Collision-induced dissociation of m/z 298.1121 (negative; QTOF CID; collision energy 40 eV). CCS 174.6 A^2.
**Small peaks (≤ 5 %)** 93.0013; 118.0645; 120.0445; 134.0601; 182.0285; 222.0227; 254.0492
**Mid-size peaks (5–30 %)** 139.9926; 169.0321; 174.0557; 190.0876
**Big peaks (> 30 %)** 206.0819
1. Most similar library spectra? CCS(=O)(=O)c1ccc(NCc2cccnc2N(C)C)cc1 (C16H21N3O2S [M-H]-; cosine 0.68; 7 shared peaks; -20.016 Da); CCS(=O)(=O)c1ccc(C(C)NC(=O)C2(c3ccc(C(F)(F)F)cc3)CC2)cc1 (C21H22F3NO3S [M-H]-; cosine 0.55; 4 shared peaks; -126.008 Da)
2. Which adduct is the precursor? [M-H]-
3. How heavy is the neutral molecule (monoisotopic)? 299.1191
4. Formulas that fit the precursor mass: C14H21NO4S (+0.8 ppm), C12H18FN5OS (-7.5 ppm), C13H24Cl2FNO (-8.4 ppm); 30 CHNOPSFCl formulas within 10 ppm
5. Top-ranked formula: C14H21NO4S
6. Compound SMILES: CCS(=O)(=O)c1ccc(C(C)NC(=O)CCOC)cc1
